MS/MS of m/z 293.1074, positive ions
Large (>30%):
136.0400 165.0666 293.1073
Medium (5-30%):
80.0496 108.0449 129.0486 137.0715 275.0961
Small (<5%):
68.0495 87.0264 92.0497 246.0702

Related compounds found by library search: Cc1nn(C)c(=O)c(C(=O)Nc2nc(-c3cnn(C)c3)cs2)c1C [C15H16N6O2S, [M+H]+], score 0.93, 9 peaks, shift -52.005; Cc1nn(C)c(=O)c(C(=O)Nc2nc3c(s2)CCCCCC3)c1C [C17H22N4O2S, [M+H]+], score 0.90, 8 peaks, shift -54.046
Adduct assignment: [M+H]+
Top-ranked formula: C13H16N4O2S
Compound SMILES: Cc1nc(NC(=O)c2c(C)c(C)nn(C)c2=O)sc1C
Instrument: Bruker timsTOF Pro 2
CE: stepped 20/40/60 eV
CCS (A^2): 165.0
